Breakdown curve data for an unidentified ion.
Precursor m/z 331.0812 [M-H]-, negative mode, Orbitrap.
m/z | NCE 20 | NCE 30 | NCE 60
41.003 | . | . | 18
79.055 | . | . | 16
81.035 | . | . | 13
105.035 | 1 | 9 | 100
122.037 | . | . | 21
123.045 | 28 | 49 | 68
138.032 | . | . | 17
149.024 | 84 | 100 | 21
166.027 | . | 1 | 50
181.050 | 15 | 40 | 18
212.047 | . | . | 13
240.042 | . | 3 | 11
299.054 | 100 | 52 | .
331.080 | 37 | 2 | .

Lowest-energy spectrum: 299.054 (C16H11O6-) on top. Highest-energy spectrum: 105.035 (C7H5O-) on top.
Question: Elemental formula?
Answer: C17H16O7
Question: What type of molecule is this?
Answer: Benzenoids > Benzene and substituted derivatives > Benzophenones
Question: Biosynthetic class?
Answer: Polyketides / Aromatic polyketides
Question: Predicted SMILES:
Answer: COC(=O)c1cc(OC)cc(O)c1C(=O)c1c(O)cc(C)cc1O
Question: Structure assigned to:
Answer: Isosulochrin
